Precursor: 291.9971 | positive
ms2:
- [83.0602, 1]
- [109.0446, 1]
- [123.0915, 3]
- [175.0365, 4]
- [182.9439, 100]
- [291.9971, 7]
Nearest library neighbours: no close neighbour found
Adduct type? [M+H-H2O]+
Best-fit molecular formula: C13H12BrNO3
Peak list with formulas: 182.9439 C7H4BrO+
Anyone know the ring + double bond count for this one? 8
What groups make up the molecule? amide, alcohol, benzene ring, furan, aryl bromide
Structure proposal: c1cccc(C(=O)NCC(O)c2ccoc2)c1Br
MS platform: Orbitrap ID-X
Which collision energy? NCE 20%
